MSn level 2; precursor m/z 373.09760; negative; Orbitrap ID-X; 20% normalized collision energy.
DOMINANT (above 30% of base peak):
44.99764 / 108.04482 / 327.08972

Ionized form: [M+HCOO]-. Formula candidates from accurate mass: C16H16N4O2S (0.0 ppm), C11H17ClN8S (+2.6 ppm), C13H14F2N4O4 (+3.3 ppm), C13H17FN4O3S (-3.5 ppm); 34 CHNOPSFCl formulas within 5 ppm. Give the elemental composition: C16H16N4O2S. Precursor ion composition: C17H17N4O4S-. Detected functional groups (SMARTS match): amide; thiophene; pyrazole. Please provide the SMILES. O=C(NCc1cc(-c2cccs2)nn1C)c1cc(C2CC2)on1.
